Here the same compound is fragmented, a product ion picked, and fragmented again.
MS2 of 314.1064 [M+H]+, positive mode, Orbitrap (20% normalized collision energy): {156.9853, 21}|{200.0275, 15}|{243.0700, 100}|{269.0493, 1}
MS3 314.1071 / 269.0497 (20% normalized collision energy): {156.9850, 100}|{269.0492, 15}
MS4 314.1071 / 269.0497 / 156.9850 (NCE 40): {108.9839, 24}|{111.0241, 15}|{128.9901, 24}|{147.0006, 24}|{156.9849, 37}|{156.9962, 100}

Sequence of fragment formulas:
C14H18ClFN3O2+, minus C2H7N gives C12H11ClFN2O2+, minus C5H8N2O gives C7H3ClFO+
- Formula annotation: C14H17ClFN3O2
- In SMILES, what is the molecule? CCNC(=O)N1CCN(C(=O)c2cc(Cl)ccc2F)CC1
- Known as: 4-(5-chloro-2-fluorobenzoyl)-N-ethylpiperazine-1-carboxamide
